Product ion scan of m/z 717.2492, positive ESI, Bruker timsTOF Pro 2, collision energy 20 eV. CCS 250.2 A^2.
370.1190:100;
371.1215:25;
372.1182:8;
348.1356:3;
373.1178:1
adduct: [2M+Na]+
formula: C17H21N3O3S
